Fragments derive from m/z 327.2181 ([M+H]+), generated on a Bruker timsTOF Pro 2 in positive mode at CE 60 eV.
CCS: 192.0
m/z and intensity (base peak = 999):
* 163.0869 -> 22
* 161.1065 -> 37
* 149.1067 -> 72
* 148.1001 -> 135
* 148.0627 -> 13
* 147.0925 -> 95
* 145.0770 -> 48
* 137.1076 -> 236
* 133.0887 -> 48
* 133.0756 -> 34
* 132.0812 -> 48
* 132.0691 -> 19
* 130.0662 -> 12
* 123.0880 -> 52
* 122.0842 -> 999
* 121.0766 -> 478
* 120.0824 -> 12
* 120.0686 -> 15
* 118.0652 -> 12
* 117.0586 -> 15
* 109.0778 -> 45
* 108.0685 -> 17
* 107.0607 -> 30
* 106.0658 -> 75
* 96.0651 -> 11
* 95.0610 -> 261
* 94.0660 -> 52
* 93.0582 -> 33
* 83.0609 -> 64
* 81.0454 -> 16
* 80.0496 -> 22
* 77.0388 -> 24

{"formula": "C19H26N4O", "precursor_ion": "C19H27N4O+", "smiles": "CC(=O)N1CCCc2cc(NCc3c[nH]nc3C(C)(C)C)ccc21", "name": "1-(6-{[(3-tert-butyl-1H-pyrazol-4-yl)methyl]amino}-1,2,3,4-tetrahydroquinolin-1-yl)ethan-1-one"}
